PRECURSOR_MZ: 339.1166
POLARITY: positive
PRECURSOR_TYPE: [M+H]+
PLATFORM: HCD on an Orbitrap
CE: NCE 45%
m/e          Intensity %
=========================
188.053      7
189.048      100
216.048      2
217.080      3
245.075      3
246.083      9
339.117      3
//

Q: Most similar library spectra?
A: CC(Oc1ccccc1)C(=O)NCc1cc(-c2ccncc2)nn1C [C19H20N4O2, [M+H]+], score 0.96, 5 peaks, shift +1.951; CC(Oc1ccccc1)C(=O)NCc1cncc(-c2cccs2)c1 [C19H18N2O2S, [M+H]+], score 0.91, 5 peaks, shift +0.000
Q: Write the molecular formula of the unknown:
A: C19H18N2O2S
Q: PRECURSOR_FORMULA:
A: C19H19N2O2S+
Q: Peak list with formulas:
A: 246.083 C13H14N2OS+; 217.080 C12H13N2S+; 189.048 C10H9N2S+
Q: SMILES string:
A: CC(Oc1ccccc1)C(=O)NCc1ccnc(-c2ccsc2)c1
